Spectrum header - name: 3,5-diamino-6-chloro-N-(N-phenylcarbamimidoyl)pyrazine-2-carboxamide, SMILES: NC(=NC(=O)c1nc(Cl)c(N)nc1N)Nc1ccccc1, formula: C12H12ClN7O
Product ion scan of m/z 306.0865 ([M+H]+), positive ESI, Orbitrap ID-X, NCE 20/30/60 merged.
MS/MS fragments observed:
Product m/z:
43.0290 94.0650 108.0430 116.0009 119.0603 136.0870 143.0120 161.0226 171.0071 188.0336 189.0176 289.0605 306.0870
RelativeIntensity:
3 18 3 28 41 100 2 27 21 4 60 3 29
annotation:
[CH3N2+] [C6H8N+] [C4H4N4+] - [C7H7N2+] [C7H10N3+] [C4H4ClN4+] - [C5H4ClN4O+] - - [C12H10ClN6O+] [C12H13ClN7O+]
